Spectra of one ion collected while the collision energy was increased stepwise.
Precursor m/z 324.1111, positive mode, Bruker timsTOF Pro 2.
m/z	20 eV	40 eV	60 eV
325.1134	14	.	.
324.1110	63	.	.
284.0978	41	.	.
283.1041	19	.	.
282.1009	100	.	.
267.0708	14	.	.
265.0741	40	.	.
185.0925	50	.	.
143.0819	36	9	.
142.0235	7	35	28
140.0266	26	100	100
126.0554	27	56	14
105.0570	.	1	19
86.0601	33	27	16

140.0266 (C7H7ClN+) becomes the base peak at high energy, while 282.1009 (C13H17ClN3O2+) holds that role at low energy.
Which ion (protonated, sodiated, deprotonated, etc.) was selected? [M+H]+. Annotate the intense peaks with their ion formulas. 282.1009 C13H17ClN3O2+; 265.0741 C13H14ClN2O2+; 185.0925 C8H13N2O3+; 143.0819 C6H11N2O2+; 140.0266 C7H7ClN+; 126.0554 C6H8NO2+; 105.0570 C7H7N+; 86.0601 C4H8NO+. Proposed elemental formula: C15H18ClN3O3. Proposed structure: CC(=O)NCCNC(=O)C1CC(=O)N(c2cccc(Cl)c2)C1.
